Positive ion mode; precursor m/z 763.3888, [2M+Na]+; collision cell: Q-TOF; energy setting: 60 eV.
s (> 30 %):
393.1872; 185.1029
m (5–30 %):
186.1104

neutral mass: 370.1980
formula: C18H25F3N4O
fragments: 393.1872 C18H25F3N4NaO+
smiles: C1CN(CC(F)(F)F)CC1CNC(=O)NC1CN(C)Cc2ccccc21
name: 1-(2-methyl-1,2,3,4-tetrahydroisoquinolin-4-yl)-3-{[1-(2,2,2-trifluoroethyl)pyrrolidin-3-yl]methyl}urea
